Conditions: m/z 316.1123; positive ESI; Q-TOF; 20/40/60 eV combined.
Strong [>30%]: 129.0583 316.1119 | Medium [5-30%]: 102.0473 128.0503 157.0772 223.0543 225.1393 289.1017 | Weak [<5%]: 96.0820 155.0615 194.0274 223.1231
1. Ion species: [M+H]+
2. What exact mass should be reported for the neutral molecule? 315.1041
3. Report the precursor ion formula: C16H18N3O2S+
4. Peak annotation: 289.1017 C15H17N2O2S+; 223.0543 C10H11N2O2S+; 194.0274 C9H8NO2S+; 129.0583 C9H7N+; 128.0503 C9H6N+
5. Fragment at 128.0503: C9H6N+
6. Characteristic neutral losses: CHN (hydrogen cyanide) to 289.1017
7. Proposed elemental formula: C16H17N3O2S
8. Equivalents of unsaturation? 10
9. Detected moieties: nitrile, sulfonamide, benzene ring, pyridine
10. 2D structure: CN(C1(C#N)CCCC1)S(=O)(=O)c1cccc2ncccc12
